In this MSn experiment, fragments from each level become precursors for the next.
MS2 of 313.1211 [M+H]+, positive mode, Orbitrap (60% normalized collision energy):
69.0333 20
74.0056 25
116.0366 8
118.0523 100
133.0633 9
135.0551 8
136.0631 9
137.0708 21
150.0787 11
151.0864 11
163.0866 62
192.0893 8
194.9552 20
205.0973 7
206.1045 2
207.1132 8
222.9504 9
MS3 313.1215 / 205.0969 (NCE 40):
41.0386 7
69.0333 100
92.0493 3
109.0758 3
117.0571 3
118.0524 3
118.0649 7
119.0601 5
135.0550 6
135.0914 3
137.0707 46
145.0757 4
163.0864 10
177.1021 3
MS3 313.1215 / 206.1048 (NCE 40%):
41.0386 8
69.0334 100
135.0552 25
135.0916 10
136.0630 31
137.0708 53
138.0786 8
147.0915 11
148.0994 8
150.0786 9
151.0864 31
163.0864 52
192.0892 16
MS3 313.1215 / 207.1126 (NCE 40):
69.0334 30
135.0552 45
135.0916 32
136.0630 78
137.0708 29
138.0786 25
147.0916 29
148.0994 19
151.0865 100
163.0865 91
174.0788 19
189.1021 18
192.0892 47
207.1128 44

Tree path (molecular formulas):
C14H21N2O4S+, minus C3H8O2S gives C11H13N2O2+
C14H21N2O4S+, minus C3H7O2S gives C11H14N2O2+
C14H21N2O4S+, minus C3H6O2S gives C11H15N2O2+
Anyone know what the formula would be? C14H20N2O4S
Can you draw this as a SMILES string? c1(N2CCCC2=O)ccc(NS(=O)(=O)C(C)C)cc1OC
